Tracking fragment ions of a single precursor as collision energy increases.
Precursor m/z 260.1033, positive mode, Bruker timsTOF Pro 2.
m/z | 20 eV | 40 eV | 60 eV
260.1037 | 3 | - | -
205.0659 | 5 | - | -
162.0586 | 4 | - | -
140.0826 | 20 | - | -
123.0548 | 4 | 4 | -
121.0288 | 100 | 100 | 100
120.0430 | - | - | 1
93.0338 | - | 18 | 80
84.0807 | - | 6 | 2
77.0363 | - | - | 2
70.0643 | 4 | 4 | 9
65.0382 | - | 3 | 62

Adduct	[M+H]+
Fragments	140.0826 C6H10N3O+, 121.0288 C7H5O2+, 93.0338 C6H5O+, 65.0382 C5H5+
Formula	C13H13N3O3
Smiles	O=C(NC1(c2ncon2)CCC1)c1ccccc1O
